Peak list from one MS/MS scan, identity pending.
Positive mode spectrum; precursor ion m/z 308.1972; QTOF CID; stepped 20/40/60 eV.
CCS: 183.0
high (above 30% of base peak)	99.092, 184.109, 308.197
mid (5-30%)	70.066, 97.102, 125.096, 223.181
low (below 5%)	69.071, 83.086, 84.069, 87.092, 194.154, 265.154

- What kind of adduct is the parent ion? [M+H-NH3]+
- Which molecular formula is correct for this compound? C16H28N4O3
- Predicted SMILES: C(N)(=O)NC(=O)CCN1CCN(C(=O)CC2CCCCC2)CC1
